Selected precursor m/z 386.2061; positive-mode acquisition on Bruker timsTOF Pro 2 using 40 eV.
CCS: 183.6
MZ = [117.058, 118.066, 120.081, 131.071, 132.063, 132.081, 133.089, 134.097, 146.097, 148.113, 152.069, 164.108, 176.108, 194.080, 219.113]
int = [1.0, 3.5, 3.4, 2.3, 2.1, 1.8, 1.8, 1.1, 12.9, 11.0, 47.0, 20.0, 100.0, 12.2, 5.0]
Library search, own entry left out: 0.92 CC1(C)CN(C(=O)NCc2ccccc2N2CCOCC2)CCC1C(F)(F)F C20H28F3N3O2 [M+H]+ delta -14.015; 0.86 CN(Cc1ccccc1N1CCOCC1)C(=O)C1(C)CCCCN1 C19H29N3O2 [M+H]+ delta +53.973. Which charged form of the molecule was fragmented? [M+H]+. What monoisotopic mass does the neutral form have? 385.1977. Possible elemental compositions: C19H26F3N3O2 (+2.9 ppm), C17H37ClNO2PS (+4.4 ppm), C11H28ClN9O4 (+9.2 ppm), C13H32ClN7O2S (-10.0 ppm); 64 CHNOPSFCl formulas within 10 ppm. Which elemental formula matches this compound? C19H26F3N3O2. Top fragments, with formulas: 219.113 C12H15N2O2+; 194.080 C8H11F3NO+; 152.069 C6H9F3N+. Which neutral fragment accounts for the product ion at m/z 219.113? C7H12F3N. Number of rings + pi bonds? 7. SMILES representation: FC(F)(F)C1CCN(C(=O)NCc2ccccc2N2CCOCC2)C1(C)C. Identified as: 2,2-dimethyl-N-{[2-(morpholin-4-yl)phenyl]methyl}-3-(trifluoromethyl)pyrrolidine-1-carboxamide.
